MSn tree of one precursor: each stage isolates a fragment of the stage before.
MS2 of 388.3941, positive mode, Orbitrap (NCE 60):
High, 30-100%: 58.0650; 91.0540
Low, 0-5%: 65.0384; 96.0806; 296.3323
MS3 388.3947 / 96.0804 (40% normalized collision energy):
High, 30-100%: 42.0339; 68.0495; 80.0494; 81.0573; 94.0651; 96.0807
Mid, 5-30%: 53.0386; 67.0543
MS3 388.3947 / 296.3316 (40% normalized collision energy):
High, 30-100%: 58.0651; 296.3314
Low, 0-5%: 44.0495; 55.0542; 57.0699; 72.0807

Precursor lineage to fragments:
C27H50N+, minus C7H8 gives C20H42N+
{"adduct": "[M]+", "formula": "C27H50N+", "smiles": "CCCCCCCCCCCCCCCCCC[N+](C)(C)Cc1ccccc1", "name": "N-Benzyldimethylstearyl ammonium"}
